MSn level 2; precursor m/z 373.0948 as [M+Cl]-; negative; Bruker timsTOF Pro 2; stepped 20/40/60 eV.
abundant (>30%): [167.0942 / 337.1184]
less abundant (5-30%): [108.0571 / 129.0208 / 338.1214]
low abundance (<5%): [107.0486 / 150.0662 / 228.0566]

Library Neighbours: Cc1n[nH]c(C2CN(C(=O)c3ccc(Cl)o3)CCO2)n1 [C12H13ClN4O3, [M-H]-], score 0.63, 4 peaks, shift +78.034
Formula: C14H19ClN6O2
Fragments: 337.1184 C14H18ClN6O2-, 167.0942 C7H11N4O-, 108.0571 C5H6N3-
Neutral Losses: ClH (hydrogen chloride) to 337.1184
Smiles: Cc1nn(CC(=O)NCC2CCC(c3ncn[nH]3)O2)c(C)c1Cl
